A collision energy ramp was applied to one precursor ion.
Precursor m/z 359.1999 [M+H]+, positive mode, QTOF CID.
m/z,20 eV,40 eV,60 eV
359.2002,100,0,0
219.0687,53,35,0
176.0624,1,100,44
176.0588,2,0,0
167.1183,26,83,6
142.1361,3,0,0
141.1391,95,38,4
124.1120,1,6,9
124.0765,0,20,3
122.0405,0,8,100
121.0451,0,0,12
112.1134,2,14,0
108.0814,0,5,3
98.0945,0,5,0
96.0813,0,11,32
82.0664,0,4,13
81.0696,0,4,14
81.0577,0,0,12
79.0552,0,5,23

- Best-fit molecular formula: C18H23FN6O
- Identified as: N-{[3-(4-fluorophenyl)-1H-1,2,4-triazol-5-yl]methyl}-7-methyl-2,7-diazaspiro[4.4]nonane-2-carboxamide
- Canonical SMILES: CN1CCC2(CCN(C(=O)NCc3nc(-c4ccc(F)cc4)n[nH]3)C2)C1
